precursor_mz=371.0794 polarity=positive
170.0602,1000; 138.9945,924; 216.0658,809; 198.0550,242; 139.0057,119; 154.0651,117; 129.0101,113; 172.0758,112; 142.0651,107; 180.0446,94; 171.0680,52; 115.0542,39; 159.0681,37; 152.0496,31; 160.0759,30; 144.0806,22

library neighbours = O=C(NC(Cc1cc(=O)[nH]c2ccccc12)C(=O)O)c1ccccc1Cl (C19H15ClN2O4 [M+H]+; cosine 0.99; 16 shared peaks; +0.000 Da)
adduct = [M+H]+
formula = C19H15ClN2O4
precursor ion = C19H16ClN2O4+
smiles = c1cc(Cl)ccc1C(=O)NC(Cc1cc(=O)[nH]c2ccccc12)C(=O)O
name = rebamipide
instrument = Orbitrap ID-X
collision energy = 60% (normalized)
